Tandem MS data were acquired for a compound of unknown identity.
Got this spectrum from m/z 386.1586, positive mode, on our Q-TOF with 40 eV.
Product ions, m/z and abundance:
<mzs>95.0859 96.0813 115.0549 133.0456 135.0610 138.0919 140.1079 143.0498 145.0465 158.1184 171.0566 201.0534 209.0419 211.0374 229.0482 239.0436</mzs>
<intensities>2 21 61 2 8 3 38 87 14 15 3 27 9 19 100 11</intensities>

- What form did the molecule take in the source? [M+H]+
- Theoretical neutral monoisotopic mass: 385.1501
- Fragment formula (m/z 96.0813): C6H10N+
- Identify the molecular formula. C19H22F3NO4
- Tentative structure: C(CC1CCCN(C(=O)C2CC2c2ccccc2OC(F)(F)F)C1)C(=O)O
